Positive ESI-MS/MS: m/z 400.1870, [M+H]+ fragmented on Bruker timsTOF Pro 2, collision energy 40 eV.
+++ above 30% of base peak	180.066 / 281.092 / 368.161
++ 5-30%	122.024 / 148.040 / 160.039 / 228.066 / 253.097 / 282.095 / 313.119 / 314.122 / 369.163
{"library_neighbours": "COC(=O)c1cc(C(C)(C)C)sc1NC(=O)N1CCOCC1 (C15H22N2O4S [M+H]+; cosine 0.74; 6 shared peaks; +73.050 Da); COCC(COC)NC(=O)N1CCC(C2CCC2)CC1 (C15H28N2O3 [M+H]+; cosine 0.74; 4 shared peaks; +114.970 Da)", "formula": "C21H25N3O5", "fragments": "368.161 C20H22N3O4+; 313.119 C17H17N2O4+; 281.092 C16H13N2O3+; 253.097 C15H13N2O2+; 180.066 C9H10NO3+", "neutral_losses": "CH4O (methanol) to 368.161; C4H9NO (morpholine) to 313.119", "smiles": "COCCn1cc(C(=O)Nc2cccc(C(=O)N3CCOCC3)c2C)ccc1=O"}
